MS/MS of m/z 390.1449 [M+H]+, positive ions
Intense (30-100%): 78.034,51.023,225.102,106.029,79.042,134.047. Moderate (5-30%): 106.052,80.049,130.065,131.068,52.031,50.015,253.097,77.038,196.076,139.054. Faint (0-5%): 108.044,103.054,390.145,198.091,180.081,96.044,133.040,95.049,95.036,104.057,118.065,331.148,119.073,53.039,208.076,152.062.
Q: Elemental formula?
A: C22H19N3O4
Q: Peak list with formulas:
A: 225.102 C14H13N2O+, 106.029 C6H4NO+, 78.034 C5H4N+
Q: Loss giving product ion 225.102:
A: C8H7NO3
Q: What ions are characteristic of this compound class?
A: 77.038 = phenyl
Q: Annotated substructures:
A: amide, benzene ring, pyridine
Q: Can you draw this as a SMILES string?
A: c1cc2c(cc1NC(=O)C(Cc1ccccc1)NC(=O)c1cccnc1)OCO2
Q: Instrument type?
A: Orbitrap ID-X, MSn scans merged into one pseudo-MS2
Q: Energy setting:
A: stepped or merged NCE 20/30/40/60
